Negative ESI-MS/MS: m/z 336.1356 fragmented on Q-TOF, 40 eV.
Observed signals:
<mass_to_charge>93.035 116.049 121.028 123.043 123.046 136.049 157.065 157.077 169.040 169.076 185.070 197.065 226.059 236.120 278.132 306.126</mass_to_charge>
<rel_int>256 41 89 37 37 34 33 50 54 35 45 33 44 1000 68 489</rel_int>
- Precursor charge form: [M-H]-
- What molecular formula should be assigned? C19H19N3O3
- Resolved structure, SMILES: CCc1c(NC(=O)c2occ3c2CCOC3)cnn1-c1ccccc1
- Known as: N-(5-ethyl-1-phenyl-1H-pyrazol-4-yl)-4H,6H,7H-furo[3,4-c]pyran-1-carboxamide
